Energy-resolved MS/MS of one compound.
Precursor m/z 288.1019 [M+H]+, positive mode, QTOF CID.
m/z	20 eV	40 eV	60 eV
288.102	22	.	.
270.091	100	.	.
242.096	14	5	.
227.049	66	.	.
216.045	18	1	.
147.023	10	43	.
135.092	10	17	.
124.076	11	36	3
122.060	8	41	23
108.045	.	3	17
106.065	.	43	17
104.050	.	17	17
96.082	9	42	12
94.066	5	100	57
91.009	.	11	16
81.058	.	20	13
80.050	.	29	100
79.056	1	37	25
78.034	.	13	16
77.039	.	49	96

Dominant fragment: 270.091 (C11H16N3O3S+) at low energy, 80.050 (C5H6N+) at high energy.
{"fragments": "270.091 C11H16N3O3S+; 242.096 C10H16N3O2S+; 227.049 C9H11N2O3S+; 216.045 C7H10N3O3S+; 147.023 C4H7N2O2S+; 124.076 C7H10NO+; 122.060 C7H8NO+; 108.045 C6H6NO+", "formula": "C11H17N3O4S", "smiles": "CC1C2CN(S(=O)(=O)N(C)CCC#N)C1(C(=O)O)C2"}
